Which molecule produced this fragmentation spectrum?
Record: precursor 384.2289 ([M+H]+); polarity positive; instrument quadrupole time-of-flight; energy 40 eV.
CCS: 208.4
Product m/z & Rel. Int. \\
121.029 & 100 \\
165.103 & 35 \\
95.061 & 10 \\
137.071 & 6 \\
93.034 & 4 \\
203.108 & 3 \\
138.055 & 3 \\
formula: C22H29N3O3
rdbe: 10
smiles: Cn1cc(C2OCCCC2NC(=O)c2ccc(OC3CCCCC3)cc2)cn1
